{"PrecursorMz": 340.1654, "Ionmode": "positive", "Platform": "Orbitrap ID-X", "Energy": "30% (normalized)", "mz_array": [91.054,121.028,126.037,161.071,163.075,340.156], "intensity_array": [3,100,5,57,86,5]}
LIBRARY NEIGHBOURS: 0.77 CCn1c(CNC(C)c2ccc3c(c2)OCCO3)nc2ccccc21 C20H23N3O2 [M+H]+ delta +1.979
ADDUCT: [M+H]+
CANDIDATE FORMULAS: C11H22F5N3O3 (0.0 ppm), C19H21N3O3 (-0.5 ppm), C9H19F2N9O3 (+0.7 ppm), C11H25N5O5S (+1.4 ppm); 21 CHNOPSFCl formulas within 5 ppm
FORMULA: C19H21N3O3
RDBE: 11
GROUPS: amide; benzene ring; imidazole
SMILES: c1ccc(OCC(=O)Nc2nc3ccccc3[nH]2)cc1OCCCC
